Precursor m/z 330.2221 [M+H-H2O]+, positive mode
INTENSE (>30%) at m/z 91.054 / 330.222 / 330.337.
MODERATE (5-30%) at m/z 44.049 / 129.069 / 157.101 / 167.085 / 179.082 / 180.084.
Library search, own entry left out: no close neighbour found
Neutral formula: C24H29NO
Which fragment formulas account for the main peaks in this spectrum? 167.085 C13H11+; 157.101 C12H13+; 129.069 C10H9+; 91.054 C7H7+; 44.049 C2H6N+
What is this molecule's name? 5-[benzyl(methyl)amino]-1-cyclopentyl-1-phenylpent-3-yn-1-ol
Write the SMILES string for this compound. CN(CC#CCC(O)(c1ccccc1)C1CCCC1)Cc1ccccc1
Instrument: Orbitrap ID-X
Which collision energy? NCE 30
